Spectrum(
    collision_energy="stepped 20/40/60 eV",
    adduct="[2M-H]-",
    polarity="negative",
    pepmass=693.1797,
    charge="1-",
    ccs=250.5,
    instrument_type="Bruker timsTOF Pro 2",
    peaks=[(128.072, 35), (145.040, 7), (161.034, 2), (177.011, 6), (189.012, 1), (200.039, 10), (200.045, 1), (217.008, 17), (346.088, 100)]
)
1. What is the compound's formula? C16H17N3O4S
2. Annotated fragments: 217.008 C10H5N2O2S-, 200.039 C8H10NO3S-, 128.072 C6H10NO2-
3. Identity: 1-{2-[(5-phenyl-1,3,4-oxadiazol-2-yl)sulfanyl]acetyl}piperidine-4-carboxylic acid
4. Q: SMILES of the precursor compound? O=C(O)C1CCN(C(=O)CSc2nnc(-c3ccccc3)o2)CC1
